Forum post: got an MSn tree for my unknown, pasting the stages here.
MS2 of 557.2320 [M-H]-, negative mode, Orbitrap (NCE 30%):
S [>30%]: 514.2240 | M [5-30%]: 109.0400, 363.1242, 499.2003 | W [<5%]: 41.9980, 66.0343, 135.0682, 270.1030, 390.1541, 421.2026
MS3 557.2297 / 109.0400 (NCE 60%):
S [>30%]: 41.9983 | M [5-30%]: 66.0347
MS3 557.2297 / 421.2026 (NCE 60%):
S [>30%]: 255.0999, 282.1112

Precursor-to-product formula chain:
C30H30FN6O4-, minus C25H25FN4O3 gives C5H5N2O-
Give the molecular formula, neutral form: C30H31FN6O4. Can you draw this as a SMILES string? COc1c(C)cc(NC(=O)c2nn(Cc3ccc(F)cc3)c3c2CN(C(=O)c2ccc[nH]2)CC3(C)C(N)=O)cc1C.
